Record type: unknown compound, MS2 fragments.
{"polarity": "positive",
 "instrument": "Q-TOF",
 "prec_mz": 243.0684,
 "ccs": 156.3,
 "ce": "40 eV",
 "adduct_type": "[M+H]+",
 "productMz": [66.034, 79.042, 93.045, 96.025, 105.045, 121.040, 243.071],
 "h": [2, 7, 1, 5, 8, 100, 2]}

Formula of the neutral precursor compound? C12H7FN4O. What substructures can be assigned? pyridine; aryl fluoride. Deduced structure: Fc1cncc(-c2nc(-c3ccncc3)no2)c1.
